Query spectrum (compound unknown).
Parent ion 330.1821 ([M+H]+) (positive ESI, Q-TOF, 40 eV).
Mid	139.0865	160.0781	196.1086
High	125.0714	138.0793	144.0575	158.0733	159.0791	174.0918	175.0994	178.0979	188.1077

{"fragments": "178.0979 C9H12N3O+; 175.0994 C11H13NO+; 174.0918 C11H12NO+; 159.0791 C11H11O+; 158.0733 C9H8N3+; 144.0575 C8H6N3+; 138.0793 C7H10N2O+; 125.0714 C6H9N2O+", "formula": "C18H23N3O3", "smiles": "CCc1cc(O)nc(CN2CC(O)CC2c2cccc(OC)c2)n1"}
